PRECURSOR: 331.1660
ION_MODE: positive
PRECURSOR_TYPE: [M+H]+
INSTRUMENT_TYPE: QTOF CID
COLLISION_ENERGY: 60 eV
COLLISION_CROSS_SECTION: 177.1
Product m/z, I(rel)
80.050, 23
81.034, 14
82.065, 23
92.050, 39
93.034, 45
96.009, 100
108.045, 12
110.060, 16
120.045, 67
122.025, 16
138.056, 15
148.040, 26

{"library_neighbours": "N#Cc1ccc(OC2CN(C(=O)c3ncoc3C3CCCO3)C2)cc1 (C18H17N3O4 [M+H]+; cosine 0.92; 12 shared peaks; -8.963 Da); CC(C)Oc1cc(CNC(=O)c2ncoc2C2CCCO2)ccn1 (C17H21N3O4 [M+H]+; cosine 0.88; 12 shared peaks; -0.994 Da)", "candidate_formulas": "C18H22N2O4 (+2.3 ppm), C19H23FN2S (+6.4 ppm), C11H19FN8O3 (+7.0 ppm), C8H24Cl2N10 (+7.5 ppm); 48 CHNOPSFCl formulas within 10 ppm", "formula": "C18H22N2O4", "groups": "amide, benzene ring", "smiles": "Cc1ccccc1OC(C)CNC(=O)c1ncoc1C1CCCO1"}
